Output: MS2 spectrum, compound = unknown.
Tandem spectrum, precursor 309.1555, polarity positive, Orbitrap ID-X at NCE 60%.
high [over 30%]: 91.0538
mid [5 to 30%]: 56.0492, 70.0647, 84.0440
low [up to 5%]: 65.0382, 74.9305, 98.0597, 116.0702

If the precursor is [M+H]+, then M = 309.1555 - 1.0073 = 308.1482 Da.
Neutral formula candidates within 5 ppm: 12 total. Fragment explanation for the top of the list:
C12H22F2N4OS 0.0 ppm, 96%
C14H20N4O4 -0.8 ppm, 98%
C15H21FN4S +3.7 ppm, 79%
In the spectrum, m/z 116.0702 is attributed to C5H10NO2+ from C14H20N4O4, which C12H22F2N4OS cannot reproduce.
The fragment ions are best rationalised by C14H20N4O4 (delta -0.8 ppm, RDBE 7).
Peak-by-peak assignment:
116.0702 C5H10NO2+, loss of C9H11N3O2
91.0538 C7H7+, loss of C7H14N4O4; benzyl/tropylium
84.0440 C4H6NO+, loss of C10H15N3O3
70.0647 C4H8N+, loss of C10H13N3O4
56.0492 C3H6N+, loss of C11H15N3O4
Parts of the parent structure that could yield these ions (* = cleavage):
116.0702 *CCCC(N*)C(=O)O
91.0538 *Cc1ccccc1
Chemical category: Benzyloxycarbonyls
Compound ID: (2S)-5-carbamimidamido-2-(phenylmethoxycarbonylamino)pentanoic acid; molecular formula C14H20N4O4; SMILES NC(N)=NCCCC(NC(=O)OCc1ccccc1)C(=O)O
